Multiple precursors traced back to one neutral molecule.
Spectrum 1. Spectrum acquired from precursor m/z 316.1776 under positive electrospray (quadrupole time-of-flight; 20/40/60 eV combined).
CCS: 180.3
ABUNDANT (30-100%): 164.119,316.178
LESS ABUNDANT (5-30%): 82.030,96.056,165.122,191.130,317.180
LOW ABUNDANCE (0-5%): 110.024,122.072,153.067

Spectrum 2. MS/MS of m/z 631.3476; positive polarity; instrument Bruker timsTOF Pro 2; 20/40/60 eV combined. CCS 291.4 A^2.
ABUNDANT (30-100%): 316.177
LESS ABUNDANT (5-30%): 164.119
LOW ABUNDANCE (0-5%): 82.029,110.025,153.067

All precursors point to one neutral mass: 315.1703 from 316.1776 as [M+H]+, 315.1702 from 631.3476 as [2M+H]+.
{"formula": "C16H21N5O2", "fragments": "from the [2M+H]+ precursor, 316.177 C16H22N5O2+, 164.119 C9H14N3+", "smiles": "O=C(c1cc(C)no1)N1CCn2c(C3CCCC3)nnc2C1C", "name": "5-{3-cyclopentyl-8-methyl-5H,6H,7H,8H-[1,2,4]triazolo[4,3-a]pyrazine-7-carbonyl}-3-methyl-1,2-oxazole"}
